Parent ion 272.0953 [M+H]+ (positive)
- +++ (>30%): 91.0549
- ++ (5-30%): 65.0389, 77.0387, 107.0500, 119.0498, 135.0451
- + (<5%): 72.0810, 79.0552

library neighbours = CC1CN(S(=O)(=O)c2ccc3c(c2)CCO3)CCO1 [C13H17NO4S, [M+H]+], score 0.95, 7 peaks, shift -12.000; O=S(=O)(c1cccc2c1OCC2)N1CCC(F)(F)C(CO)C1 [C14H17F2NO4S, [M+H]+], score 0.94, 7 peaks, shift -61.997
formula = C12H17NO4S
smiles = CCN(CCO)S(=O)(=O)c1ccc2c(c1)CCO2
instrument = Bruker timsTOF Pro 2
collision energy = 60 eV
ccs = 155.4
